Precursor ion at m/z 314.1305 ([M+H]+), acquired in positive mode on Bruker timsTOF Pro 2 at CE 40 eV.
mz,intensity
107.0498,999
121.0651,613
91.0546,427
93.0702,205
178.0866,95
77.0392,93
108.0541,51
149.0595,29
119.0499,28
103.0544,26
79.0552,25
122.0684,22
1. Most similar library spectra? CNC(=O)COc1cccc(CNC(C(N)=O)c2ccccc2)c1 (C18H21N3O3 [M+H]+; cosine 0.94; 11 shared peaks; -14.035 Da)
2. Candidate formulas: C17H16FN3O2 (+1.8 ppm), C11H18F3N3O4 (-5.5 ppm), C12H16F5N3O (+6.0 ppm), C13H25Cl2NO3 (+6.6 ppm), C15H15F4N3 (+9.6 ppm); 35 CHNOPSFCl formulas within 10 ppm
3. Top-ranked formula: C17H16FN3O2
4. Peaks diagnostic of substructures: 91.0546 = benzyl/tropylium
5. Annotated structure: CNC(=O)COc1cccc(CNc2ccc(F)cc2C#N)c1
6. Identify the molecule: 2-(3-{[(2-cyano-4-fluorophenyl)amino]methyl}phenoxy)-N-methylacetamide
